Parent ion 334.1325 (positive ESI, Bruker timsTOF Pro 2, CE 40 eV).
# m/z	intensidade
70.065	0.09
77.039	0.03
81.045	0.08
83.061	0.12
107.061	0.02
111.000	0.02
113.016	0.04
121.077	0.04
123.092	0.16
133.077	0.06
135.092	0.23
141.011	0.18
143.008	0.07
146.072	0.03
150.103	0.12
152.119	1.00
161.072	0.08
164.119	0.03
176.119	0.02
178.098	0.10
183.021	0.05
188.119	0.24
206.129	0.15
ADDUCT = [M+H]+
CANDIDATE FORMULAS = C17H20ClN3O2 (+2.5 ppm), C16H25Cl2NO2 (-3.0 ppm), C12H20FN5O3S (-5.6 ppm), C10H23NO11 (-5.7 ppm); 59 CHNOPSFCl formulas within 10 ppm
FORMULA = C17H20ClN3O2
RDBE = 9
GROUPS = amide; benzene ring; piperidine; pyrazole; aryl chloride
SMILES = C1C(c2ccn[nH]2)CCCN1C(=O)CCOc1ccccc1Cl
